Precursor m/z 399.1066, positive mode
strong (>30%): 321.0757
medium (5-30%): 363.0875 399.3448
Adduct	[M+H]+
Formula	C21H18O8
Fragments	363.0875 C21H15O6+, 321.0757 C19H13O5+
Smiles	COc1cccc2c1C(=O)c1c(O)c3c(c(O)c1C2=O)CC(O)(C(C)=O)CC3O
Name	Daunomycinone
Main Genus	Streptomyces
Instrument	Orbitrap ID-X
Collision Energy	30% (normalized)
